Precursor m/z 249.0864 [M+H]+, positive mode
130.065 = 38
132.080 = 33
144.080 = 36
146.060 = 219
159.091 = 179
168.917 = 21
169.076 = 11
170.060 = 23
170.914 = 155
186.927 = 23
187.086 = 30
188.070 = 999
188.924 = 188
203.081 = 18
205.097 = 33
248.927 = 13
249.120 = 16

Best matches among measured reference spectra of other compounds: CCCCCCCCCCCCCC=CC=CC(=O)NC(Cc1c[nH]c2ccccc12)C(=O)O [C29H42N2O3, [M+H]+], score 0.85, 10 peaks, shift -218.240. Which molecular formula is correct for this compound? C12H12N2O4. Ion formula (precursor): C12H13N2O4+. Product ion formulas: 188.070 C11H10NO2+, 159.091 C10H11N2+, 146.060 C9H8NO+. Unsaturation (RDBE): 8. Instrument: Orbitrap ID-X. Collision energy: NCE 20.
